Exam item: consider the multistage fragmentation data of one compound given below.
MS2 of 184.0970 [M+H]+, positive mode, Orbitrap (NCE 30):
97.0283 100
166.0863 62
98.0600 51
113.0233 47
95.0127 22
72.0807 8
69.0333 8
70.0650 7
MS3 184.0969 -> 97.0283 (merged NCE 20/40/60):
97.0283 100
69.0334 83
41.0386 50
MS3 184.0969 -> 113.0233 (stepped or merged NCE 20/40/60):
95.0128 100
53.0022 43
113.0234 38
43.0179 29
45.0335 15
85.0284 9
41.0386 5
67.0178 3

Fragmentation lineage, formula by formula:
C9H14NO3+ -(C4H9NO)-> C5H5O2+
C9H14NO3+ -(C4H9N)-> C5H5O3+
1. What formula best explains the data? C9H13NO3
2. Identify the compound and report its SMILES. O=C(O)C1(C(=O)N2CCCC2)CC1
3. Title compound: 1-(pyrrolidine-1-carbonyl)cyclopropane-1-carboxylic acid
